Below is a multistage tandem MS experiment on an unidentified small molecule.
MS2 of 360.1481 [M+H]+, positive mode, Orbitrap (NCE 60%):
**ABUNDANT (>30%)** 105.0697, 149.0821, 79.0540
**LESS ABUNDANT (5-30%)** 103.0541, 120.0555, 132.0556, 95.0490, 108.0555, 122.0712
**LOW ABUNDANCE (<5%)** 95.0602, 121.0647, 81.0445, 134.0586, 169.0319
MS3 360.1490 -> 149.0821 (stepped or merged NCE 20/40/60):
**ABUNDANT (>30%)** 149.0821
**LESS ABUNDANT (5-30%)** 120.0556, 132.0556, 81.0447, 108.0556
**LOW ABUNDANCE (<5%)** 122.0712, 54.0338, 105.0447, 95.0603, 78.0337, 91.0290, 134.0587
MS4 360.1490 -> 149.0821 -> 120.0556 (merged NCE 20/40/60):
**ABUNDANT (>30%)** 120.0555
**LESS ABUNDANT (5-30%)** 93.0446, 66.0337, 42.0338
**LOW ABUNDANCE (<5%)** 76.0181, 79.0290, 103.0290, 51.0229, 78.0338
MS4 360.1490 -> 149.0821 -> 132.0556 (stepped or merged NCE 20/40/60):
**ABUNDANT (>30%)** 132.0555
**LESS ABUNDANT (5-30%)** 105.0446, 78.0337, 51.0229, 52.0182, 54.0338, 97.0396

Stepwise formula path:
C17H22N5O2S+ -(C10H13NO2S)-> C7H9N4+ -(CH3N)-> C6H6N3+
C17H22N5O2S+ -(C10H13NO2S)-> C7H9N4+ -(H3N)-> C7H6N3+
formula: C17H21N5O2S
smiles: Cc1cc2c(NC(C)c3cccc(S(=O)(=O)N(C)C)c3)nccn2n1
name: N,N-dimethyl-3-[1-({2-methylpyrazolo[1,5-a]pyrazin-4-yl}amino)ethyl]benzene-1-sulfonamide
